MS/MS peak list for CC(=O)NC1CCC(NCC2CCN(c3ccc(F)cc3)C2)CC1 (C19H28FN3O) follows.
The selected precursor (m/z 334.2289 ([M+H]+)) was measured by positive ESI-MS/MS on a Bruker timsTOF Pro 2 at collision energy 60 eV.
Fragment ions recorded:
above 30% of base peak: [98.0973 [C6H12N+] 81.0709 [C6H9+] 79.0553]
5-30%: [178.1030 [C11H13FN+] 176.0878 [C11H11FN+] 163.0792 [C10H10FN+] 150.0721 [C9H9FN+] 136.0564 [C8H7FN+] 124.0564 [C7H7FN+] 122.0410 [C7H5FN+] 95.0297 [C6H4F+] 77.0396]
below 5%: [164.0875 [C10H11FN+] 162.0722 [C10H9FN+] 148.0566 [C9H7FN+] 140.1079 [C8H14NO+] 135.0487 [C8H6FN+]]
